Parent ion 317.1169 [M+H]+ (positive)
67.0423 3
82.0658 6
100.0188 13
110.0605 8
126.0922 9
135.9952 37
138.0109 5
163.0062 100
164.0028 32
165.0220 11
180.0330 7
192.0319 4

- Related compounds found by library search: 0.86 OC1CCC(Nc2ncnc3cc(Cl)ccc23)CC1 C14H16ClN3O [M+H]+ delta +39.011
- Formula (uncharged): C16H17ClN4O
- Can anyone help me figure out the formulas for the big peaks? 165.0220 C8H6ClN2+; 163.0062 C8H4ClN2+; 126.0922 C7H12NO+
- What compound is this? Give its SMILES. CCc1noc(CC)c1CNc1cnc2cc(Cl)ccc2n1
- Which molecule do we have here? 6-chloro-N-[(3,5-diethyl-1,2-oxazol-4-yl)methyl]quinoxalin-2-amine
- Instrument: Bruker timsTOF Pro 2
- CE: 60 eV
- CCS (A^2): 174.7
